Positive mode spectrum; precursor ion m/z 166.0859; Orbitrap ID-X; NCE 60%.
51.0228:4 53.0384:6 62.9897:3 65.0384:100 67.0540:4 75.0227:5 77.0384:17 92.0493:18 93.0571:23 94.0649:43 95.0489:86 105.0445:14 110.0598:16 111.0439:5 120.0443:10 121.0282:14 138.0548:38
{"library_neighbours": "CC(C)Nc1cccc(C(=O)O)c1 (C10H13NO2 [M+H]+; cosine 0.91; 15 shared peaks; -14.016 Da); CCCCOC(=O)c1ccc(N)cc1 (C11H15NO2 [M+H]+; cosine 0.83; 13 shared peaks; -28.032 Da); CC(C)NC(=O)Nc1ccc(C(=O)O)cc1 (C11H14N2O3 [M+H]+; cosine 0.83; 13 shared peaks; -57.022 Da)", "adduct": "[M+H]+", "formula": "C9H11NO2", "fragments": "138.0548 C7H8NO2+; 95.0489 C6H7O+; 94.0649 C6H8N+; 93.0571 C6H7N+; 92.0493 C6H6N+", "neutral_losses": "C2H4 (ethylene) to 138.0548", "class": "Benzoic acids and derivatives", "smiles": "CCOC(=O)c1cccc(N)c1", "name": "Ethyl 3-aminobenzoate"}
